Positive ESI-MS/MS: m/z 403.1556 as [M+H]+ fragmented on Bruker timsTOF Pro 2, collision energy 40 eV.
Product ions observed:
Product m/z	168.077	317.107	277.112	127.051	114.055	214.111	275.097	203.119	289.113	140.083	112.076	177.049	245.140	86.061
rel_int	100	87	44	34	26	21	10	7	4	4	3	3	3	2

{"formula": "C18H22N6O3S", "smiles": "Cc1ccc(-n2c(SCC(=O)N3CCNC3=O)nnc2N2CCOCC2)cc1"}
